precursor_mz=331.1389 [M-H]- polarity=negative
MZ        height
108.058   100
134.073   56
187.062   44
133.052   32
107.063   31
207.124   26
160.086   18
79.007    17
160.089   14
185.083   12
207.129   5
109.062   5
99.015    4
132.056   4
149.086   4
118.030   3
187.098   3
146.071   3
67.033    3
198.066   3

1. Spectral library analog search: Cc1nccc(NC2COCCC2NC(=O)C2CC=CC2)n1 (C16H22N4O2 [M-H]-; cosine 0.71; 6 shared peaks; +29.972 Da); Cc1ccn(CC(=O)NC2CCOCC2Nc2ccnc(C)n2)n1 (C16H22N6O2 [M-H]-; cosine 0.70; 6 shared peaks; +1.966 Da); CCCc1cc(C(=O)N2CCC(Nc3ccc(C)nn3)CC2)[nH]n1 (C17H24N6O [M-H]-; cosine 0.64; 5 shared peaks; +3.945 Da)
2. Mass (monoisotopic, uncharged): 332.1460
3. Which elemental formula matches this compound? C14H19F3N4O2
4. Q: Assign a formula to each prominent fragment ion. 207.124 C10H15N4O-; 187.098 C10H11N4-; 187.062 C9H7N4O-; 185.083 C10H9N4-; 160.086 C9H10N3-; 134.073 C7H8N3-; 132.056 C7H6N3-
5. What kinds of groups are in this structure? amide; pyrimidine; trifluoromethyl
6. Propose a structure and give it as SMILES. Cc1nccc(NC2COCCC2NC(=O)CCC(F)(F)F)n1
7. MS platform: Bruker timsTOF Pro 2
8. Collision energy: 60 eV
9. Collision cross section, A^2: 176.8
